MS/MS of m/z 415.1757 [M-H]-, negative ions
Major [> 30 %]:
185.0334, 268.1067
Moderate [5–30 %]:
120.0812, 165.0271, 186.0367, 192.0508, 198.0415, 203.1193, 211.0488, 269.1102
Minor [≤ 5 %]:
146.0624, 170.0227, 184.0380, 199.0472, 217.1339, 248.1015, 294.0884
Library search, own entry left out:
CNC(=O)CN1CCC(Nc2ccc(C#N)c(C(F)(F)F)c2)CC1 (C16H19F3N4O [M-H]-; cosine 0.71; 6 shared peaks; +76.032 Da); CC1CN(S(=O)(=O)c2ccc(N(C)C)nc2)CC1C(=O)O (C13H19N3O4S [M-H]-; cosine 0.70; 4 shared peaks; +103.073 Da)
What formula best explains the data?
C22H23F3N4O
Which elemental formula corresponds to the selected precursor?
C22H22F3N4O-
Double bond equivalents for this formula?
12
Detected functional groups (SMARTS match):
amide; tertiary amine; aniline nitrogen; nitrile; benzene ring; piperazine; trifluoromethyl
Q: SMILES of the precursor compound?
Cc1cccc(C)c1NC(=O)CN1CCN(c2ccc(C(F)(F)F)cc2C#N)CC1
Which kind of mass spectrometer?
Bruker timsTOF Pro 2
CE:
40 eV
CCS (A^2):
201.3
